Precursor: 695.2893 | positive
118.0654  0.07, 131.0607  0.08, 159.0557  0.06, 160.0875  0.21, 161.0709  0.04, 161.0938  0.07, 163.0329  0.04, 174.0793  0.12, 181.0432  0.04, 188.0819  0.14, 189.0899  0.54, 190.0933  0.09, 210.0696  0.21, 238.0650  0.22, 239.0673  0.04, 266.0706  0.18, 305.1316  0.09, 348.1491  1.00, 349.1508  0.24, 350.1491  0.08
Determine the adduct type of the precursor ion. [2M+H]+. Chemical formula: C16H21N5O2S. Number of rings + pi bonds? 9. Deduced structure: c1(NC(=O)Cn2cnnn2)cccc(CS(=O)C2CCCCC2)c1. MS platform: Bruker timsTOF Pro 2. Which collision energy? 20/40/60 eV combined. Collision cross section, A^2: 258.6.
